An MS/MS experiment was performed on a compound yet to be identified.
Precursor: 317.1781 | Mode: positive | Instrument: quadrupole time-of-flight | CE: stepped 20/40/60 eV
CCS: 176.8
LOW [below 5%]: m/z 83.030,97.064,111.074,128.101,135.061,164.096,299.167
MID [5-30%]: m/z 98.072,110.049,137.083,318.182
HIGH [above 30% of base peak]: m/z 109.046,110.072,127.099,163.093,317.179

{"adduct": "[M+H]+", "formula": "C17H21FN4O", "smiles": "Cn1cnnc1CCNC(=O)C1(c2ccc(F)cc2)CCCC1"}
